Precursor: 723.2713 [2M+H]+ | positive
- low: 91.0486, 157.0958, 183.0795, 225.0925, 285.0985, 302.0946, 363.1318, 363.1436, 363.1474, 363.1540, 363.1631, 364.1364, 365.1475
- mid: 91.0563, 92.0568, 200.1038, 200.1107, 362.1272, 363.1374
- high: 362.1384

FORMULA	C22H19NO4
SMILES	O=C(Nc1ccc(OCc2ccccc2)cc1)C1COc2ccccc2O1
INSTRUMENT	Bruker timsTOF Pro 2
COLLISION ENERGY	40 eV
CCS	269.5
